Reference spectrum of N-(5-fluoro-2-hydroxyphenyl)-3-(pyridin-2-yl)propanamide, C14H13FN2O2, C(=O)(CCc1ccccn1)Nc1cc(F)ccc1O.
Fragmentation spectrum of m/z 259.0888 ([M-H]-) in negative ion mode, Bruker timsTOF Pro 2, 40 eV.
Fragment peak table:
126.0367:100 125.0289:21 109.0096:3
